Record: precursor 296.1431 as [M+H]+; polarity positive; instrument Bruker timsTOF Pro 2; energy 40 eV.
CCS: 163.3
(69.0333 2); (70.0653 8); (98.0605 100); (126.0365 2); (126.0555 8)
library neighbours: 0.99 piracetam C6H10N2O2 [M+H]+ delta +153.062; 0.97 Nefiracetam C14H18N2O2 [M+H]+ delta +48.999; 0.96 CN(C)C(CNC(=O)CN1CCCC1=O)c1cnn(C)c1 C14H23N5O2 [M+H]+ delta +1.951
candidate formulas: C14H21N3O2S (+1.3 ppm), C12H23FNO4P (+3.2 ppm), C9H22ClN7S (+4.2 ppm), C15H22NO3P (+7.1 ppm), C6H17F4N7O2 (-7.3 ppm); 23 CHNOPSFCl formulas within 10 ppm
formula: C14H21N3O2S
diagnostic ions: 70.0653 = pyrrolinium (proline/pyrrolidine immonium)
smiles: CN(C)C(CNC(=O)CN1CCCC1=O)c1cccs1
name: N-[2-(dimethylamino)-2-(thiophen-2-yl)ethyl]-2-(2-oxopyrrolidin-1-yl)acetamide
